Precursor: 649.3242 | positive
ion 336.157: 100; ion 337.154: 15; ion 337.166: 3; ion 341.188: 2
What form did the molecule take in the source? [2M+Na]+
Mass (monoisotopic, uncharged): 313.1678
State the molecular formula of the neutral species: C19H23NO3
Major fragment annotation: 336.157 C19H23NNaO3+
Instrument: Bruker timsTOF Pro 2
Which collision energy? 40 eV
Collision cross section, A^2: 244.7
